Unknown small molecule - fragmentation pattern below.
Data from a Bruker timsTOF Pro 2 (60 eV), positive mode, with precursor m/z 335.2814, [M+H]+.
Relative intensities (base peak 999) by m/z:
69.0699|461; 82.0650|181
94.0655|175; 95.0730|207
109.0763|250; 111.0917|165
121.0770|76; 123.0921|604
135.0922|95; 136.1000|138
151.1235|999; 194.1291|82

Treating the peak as [M+H]+ leaves a neutral of 335.2814 - 1.0073 = 334.2741 Da.
10 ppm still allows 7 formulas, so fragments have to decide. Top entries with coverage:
C16H35FN4O2 -0.8 ppm, 22%
C17H39N2O2P -2.4 ppm, 19%
C19H34N4O +2.6 ppm, 100%
C12H31FN10 +7.2 ppm, 34%
C16H38N4OS -7.5 ppm, 13%
With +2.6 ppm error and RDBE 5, C19H34N4O fits the fragments better than the alternatives.
Observed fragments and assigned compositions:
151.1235 C9H15N2+, loss of C10H20N2O
123.0921 C7H11N2+, loss of C12H24N2O
109.0763 C6H9N2+, loss of C13H26N2O
95.0730 C6H9N+, loss of C13H26N3O
69.0699 C5H9+, loss of C14H26N4O
Suggested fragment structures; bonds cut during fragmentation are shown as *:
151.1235 *C(C)Cc1c(C)nn(C)c1C
123.0921 *Cc1c(C)nn(C)c1C
109.0763 *c1c(C)nn(C)c1C
69.0699 *CCCCC*
It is 1-(1-cyclohexylethyl)-1-methyl-3-[1-(1,3,5-trimethyl-1H-pyrazol-4-yl)propan-2-yl]urea, C19H34N4O; SMILES string C(C)(C1CCCCC1)N(C)C(=O)NC(C)Cc1c(C)nn(C)c1C.
